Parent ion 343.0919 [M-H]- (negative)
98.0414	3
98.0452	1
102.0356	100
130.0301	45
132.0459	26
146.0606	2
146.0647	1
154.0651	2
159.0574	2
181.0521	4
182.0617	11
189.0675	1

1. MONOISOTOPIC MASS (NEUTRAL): 344.0984
2. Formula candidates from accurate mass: C15H15F3N2O4 (+2.3 ppm), C20H18ClFO2 (+3.6 ppm), C10H22ClN4O5P (-7.1 ppm), C12H24O7S2 (+8.2 ppm), C13H23F2O4PS (-9.0 ppm); 94 CHNOPSFCl formulas within 10 ppm
3. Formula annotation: C15H15F3N2O4
4. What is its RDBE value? 8
5. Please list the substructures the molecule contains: carboxylic acid; amide; benzene ring; pyrrolidine; trifluoromethyl
6. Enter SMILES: CNC(=O)c1cccc(C(=O)N2CC(C(=O)O)C(C(F)(F)F)C2)c1
7. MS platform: Bruker timsTOF Pro 2
8. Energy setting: 60 eV
9. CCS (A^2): 169.2
